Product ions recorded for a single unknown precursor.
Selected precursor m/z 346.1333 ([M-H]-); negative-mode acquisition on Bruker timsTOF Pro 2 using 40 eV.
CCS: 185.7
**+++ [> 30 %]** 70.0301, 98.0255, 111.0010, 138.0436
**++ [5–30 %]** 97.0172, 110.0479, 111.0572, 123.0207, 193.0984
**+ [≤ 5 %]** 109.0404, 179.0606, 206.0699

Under [M-H]-, neutral M equals 346.1333 + 1.0073 = 347.1406 Da.
Taking C18H22ClN3O2 from the 63 candidates at 10 ppm (+1.5 ppm error, RDBE 9).
Interpretation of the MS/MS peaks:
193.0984 C10H13N2O2-, loss of C8H8ClN
123.0207 C5H3N2O2-, loss of C13H18ClN
111.0572 C5H7N2O-, loss of C13H14ClNO
111.0010 C6H4Cl-, loss of C12H17N3O2
109.0404 C5H5N2O-, loss of C13H16ClNO
70.0301 C3H4NO-, loss of C15H17ClN2O
All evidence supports C18H22ClN3O2 with the connectivity Cc1noc(C)c1NC(=O)N1CCCCCC1c1ccc(Cl)cc1.
